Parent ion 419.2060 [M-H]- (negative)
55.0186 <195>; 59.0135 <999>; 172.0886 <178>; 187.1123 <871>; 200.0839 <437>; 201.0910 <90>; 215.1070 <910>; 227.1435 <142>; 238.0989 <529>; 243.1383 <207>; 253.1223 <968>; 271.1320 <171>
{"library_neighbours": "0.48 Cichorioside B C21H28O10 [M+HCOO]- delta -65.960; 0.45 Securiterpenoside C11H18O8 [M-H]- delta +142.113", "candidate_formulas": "C19H36F4OS2 (-2.6 ppm), C15H33FN2O10 (+3.2 ppm), C23H32O7 (-3.6 ppm); 52 CHNOPSFCl formulas within 5 ppm", "formula": "C23H32O7", "class": "Lipids and lipid-like molecules > Prenol lipids > Diterpenoids", "smiles": "COC(=O)C1(C)CCC(O)C2(C)c3c(O)cc(C(C)C)cc3C(O)C(OC(C)=O)C12", "name": "Methyl 6-(acetyloxy)-1,7,11-trihydroxyabieta-8(14),9(11),12-trien-18-oate", "instrument": "Orbitrap ID-X", "collision_energy": "NCE 60%"}
